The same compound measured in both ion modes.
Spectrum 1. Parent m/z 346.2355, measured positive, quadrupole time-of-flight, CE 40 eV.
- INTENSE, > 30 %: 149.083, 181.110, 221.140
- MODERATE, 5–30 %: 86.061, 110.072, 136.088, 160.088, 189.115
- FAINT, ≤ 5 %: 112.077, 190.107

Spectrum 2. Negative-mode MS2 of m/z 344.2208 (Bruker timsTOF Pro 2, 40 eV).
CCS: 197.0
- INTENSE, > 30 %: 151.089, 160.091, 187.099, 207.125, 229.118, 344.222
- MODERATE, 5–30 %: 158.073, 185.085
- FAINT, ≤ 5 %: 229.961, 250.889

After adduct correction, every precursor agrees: 345.2282 from 346.2355 as [M+H]+, 345.2281 from 344.2208 as [M-H]-.
Question: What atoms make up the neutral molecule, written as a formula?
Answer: C17H27N7O
Question: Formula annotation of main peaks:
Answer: from the [M+H]+ precursor, 221.140 C11H17N4O+; 189.115 C10H13N4+; 181.110 C8H13N4O+; 149.083 C7H9N4+; 136.088 C7H10N3+
Question: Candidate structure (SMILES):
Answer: COC1CC(c2nc(C3CC3)n[nH]2)N(Cc2ncnn2C(C)(C)C)C1
